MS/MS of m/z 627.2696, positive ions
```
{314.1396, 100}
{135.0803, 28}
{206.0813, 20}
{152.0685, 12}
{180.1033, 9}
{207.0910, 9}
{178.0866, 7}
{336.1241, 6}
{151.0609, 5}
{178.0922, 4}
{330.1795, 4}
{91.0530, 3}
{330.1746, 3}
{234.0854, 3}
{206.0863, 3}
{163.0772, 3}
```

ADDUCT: [2M+H]+
FORMULA: C18H19NO4
SMILES: Cc1ccc(OC(C)C(=O)Nc2ccc3c(c2)OCCO3)cc1
INSTRUMENT: Bruker timsTOF Pro 2
COLLISION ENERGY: stepped 20/40/60 eV
CCS: 253.4
